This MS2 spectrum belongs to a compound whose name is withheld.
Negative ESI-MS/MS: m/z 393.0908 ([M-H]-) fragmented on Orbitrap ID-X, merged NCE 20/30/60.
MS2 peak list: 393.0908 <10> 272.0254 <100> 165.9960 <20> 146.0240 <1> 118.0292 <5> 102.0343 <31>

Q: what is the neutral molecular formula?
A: C21H18N2O4S
Q: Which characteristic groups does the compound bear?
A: phenol; methoxy; aniline nitrogen; sulfonamide; benzene ring
Q: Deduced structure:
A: COc1ccc(CN(C2=NS(=O)(=O)c3ccccc32)c2ccc(O)cc2)cc1
